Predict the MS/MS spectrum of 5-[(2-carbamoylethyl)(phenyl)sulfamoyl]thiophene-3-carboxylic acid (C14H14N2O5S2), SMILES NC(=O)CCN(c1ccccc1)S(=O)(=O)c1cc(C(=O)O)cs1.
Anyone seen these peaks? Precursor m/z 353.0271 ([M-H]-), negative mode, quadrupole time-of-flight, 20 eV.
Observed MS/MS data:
intense (30-100%): 163.0874 [C9H11N2O-]. moderate (5-30%): 227.0491 [C9H11N2O3S-] 237.9994 [C10H8NO2S2-]. faint (0-5%): 353.0263 [C14H13N2O5S2-] 146.9579 [C4H3O2S2-].
